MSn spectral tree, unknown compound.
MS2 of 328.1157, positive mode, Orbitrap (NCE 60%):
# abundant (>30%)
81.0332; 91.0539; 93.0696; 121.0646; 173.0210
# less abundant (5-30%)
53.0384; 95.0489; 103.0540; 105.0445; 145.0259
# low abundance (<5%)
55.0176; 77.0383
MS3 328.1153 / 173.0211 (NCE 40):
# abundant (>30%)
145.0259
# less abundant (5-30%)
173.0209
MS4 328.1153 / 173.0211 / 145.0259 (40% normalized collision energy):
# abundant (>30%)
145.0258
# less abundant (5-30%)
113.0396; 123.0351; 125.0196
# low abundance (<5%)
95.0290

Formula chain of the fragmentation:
C16H17F3NO3+, minus C8H13NO2 gives C8H4F3O+, minus CO gives C7H4F3+
1. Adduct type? [M+H]+
2. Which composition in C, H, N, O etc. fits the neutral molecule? C16H16F3NO3
3. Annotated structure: N(CC(C)(O)Cc1ccco1)C(=O)c1ccccc1C(F)(F)F
